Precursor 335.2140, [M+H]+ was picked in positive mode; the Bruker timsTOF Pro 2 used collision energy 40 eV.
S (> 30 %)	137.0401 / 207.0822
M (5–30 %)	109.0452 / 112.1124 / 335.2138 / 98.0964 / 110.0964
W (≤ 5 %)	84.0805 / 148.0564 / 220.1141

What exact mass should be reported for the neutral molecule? 334.2057. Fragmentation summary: 207.0822 C12H12FO2+, 137.0401 C8H6FO+, 109.0452 C7H6F+. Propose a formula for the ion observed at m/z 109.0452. C7H6F+. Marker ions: 109.0452 = fluorobenzyl. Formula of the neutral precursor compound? C19H27FN2O2. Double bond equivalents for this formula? 7. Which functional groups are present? amide; tertiary amine; benzene ring; piperidine; aryl fluoride. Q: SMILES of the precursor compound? c1(COCC2CC2)cc(C(=O)NCC2CCCN(C)C2)ccc1F. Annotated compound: 3-[(cyclopropylmethoxy)methyl]-4-fluoro-N-[(1-methylpiperidin-3-yl)methyl]benzamide.
